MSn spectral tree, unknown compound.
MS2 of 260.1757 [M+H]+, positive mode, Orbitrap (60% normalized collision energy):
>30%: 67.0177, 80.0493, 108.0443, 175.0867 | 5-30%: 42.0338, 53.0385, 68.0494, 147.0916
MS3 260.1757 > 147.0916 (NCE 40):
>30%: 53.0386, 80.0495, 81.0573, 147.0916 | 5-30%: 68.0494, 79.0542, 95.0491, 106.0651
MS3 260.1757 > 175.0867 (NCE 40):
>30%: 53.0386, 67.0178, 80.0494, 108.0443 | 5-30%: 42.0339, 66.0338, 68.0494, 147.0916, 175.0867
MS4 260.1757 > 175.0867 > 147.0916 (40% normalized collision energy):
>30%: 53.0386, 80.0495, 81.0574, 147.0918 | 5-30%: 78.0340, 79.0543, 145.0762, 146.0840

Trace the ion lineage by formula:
C15H22N3O+ -(C6H11NO)-> C9H11N2+
C15H22N3O+ -(C5H11N)-> C10H11N2O+ -(CO)-> C9H11N2+
formula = C15H21N3O
smiles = Cc1nc(C2CC2)nc(C)c1C(=O)NCC1CCC1
